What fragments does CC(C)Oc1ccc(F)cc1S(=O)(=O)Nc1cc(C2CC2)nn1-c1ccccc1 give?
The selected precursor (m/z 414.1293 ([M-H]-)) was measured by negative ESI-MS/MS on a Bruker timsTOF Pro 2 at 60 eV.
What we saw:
98.0181: 41, 110.0186: 202, 111.0254: 299, 117.0454: 167, 126.0124: 1000, 149.0289: 61, 175.0574: 133, 197.0958: 32, 202.0668: 56
CCS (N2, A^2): 194.0
